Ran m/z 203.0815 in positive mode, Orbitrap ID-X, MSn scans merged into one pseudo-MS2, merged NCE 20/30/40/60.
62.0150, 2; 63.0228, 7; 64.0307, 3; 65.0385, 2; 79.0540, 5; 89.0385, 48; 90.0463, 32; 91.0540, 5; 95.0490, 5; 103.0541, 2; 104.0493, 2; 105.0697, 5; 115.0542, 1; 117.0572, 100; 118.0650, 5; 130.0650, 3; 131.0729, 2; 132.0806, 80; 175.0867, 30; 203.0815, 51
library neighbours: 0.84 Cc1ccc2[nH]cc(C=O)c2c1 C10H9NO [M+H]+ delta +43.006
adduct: [M+H-H2O]+
formula: C11H12N2O3
smiles: Cc1c(C(=O)O)cccc1N1CCNC1=O
